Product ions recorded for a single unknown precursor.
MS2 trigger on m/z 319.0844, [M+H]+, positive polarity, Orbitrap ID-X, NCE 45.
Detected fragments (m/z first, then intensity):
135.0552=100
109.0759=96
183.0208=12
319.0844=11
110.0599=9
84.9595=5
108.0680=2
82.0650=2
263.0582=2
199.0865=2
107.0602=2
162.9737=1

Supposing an [M+H]+ ion, M works out to 319.0844 - 1.0073 = 318.0771 Da.
Mass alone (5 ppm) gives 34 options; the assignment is C16H15ClN2O3, error 0.0 ppm, RDBE 10.
Peak-by-peak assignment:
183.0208 C9H8ClO2+, loss of C7H8N2O
135.0552 C7H7N2O+, loss of C9H9ClO2
109.0759 C6H9N2+, loss of C10H7ClO3
Candidate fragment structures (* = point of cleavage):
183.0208 *Cc1cc(Cl)c2c(c1)OCCO2
135.0552 *C(=O)Nc1cnccc1C
109.0759 *Nc1cnccc1C
The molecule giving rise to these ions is Cc1ccncc1NC(=O)Cc1cc(Cl)c2c(c1)OCCO2 (C16H15ClN2O3).
